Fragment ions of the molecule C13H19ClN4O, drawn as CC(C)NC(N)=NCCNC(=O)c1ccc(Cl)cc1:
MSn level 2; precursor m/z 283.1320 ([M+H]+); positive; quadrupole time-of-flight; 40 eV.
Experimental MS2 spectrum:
ABUNDANT:
138.995 [C7H4ClO+] 182.037 [C9H9ClNO+]
LESS ABUNDANT:
111.000 [C6H4Cl+]
CCS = 171.4
